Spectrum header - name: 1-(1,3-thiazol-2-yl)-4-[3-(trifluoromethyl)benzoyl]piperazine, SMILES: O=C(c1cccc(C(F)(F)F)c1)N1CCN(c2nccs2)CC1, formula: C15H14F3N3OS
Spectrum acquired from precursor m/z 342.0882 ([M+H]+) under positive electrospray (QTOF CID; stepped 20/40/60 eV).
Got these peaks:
x 342.0892, ab 1.00 / x 173.0216, ab 0.96 / x 145.0268, ab 0.76 / x 216.0638, ab 0.03 / x 95.0298, ab 0.02
